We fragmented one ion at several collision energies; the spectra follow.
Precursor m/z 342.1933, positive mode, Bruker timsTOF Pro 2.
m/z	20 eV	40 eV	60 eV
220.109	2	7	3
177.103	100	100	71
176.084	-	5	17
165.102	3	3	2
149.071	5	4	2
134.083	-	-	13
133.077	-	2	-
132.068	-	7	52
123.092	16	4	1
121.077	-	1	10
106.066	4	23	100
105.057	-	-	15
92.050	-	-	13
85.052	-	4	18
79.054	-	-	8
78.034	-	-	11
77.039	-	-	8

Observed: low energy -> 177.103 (C10H13N2O+) base peak; high energy -> 106.066 (C7H8N+) base peak.
1. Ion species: [M+H]+
2. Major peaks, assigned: 177.103 C10H13N2O+; 134.083 C8H10N2+; 132.068 C8H8N2+; 123.092 C7H11N2+; 106.066 C7H8N+; 105.057 C7H7N+; 92.050 C6H6N+; 78.034 C5H4N+
3. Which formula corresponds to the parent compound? C18H23N5O2
4. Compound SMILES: CC(NC(=O)NCc1ccc(N2CCOCC2)nc1)c1ccccn1
5. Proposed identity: 3-{[6-(morpholin-4-yl)pyridin-3-yl]methyl}-1-[1-(pyridin-2-yl)ethyl]urea
